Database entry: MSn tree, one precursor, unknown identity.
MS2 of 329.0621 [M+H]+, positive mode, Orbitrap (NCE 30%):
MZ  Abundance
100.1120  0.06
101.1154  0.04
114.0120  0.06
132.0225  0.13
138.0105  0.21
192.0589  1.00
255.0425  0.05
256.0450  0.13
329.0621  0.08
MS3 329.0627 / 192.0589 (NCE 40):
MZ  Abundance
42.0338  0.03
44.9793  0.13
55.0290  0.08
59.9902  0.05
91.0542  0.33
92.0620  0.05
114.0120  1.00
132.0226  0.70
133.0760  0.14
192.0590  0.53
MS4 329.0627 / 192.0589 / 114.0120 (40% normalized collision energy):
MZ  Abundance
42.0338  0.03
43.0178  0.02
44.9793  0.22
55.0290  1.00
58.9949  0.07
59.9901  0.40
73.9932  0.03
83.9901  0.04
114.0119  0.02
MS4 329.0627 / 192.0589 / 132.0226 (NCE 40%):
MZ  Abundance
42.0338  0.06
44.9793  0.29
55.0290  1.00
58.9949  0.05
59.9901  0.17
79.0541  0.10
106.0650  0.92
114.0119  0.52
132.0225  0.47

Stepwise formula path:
C16H14ClN4S+, minus C7H4ClN gives C9H10N3S+, minus C6H6 gives C3H4N3S+
MolecularFormula:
C16H13ClN4S
Top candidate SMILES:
c1cccc(Cc2nnc3n2NC(c2ccccc2Cl)S3)c1
